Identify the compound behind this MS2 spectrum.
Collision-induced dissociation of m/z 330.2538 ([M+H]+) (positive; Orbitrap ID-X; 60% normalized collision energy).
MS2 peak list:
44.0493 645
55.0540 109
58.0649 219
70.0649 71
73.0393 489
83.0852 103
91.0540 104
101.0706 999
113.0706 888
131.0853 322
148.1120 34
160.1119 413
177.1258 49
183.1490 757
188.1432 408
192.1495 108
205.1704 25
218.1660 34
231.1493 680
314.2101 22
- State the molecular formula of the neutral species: C20H31N3O
- Structure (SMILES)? O=C(NCCCN1CCC(c2ccccc2)C1)NC1CCCCC1
